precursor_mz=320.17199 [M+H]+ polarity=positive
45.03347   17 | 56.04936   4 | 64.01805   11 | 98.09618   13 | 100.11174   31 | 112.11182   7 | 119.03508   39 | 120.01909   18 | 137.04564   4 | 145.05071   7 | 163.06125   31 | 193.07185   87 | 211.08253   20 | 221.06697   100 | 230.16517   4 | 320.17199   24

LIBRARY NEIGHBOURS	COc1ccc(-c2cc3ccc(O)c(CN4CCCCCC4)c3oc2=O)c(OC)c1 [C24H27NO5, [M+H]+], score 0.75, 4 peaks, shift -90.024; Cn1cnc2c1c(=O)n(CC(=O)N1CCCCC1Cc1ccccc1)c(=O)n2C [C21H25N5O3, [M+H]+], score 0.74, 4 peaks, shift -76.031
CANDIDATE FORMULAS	C15H21N5O3 (+0.9 ppm), C10H24F3N5OS (-2.0 ppm), C12H25ClF3N3O (+2.8 ppm), C11H25F3N3O2P (+3.3 ppm), C14H26ClN3O3 (-4.9 ppm); 12 CHNOPSFCl formulas within 5 ppm
FORMULA	C15H21N5O3
SMILES	CC1CCN(C(=O)Cn2cnc3c(cnn3CCO)c2=O)CC1
INSTRUMENT	Orbitrap ID-X, MSn scans merged into one pseudo-MS2
COLLISION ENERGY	stepped or merged NCE 20/30/40/60
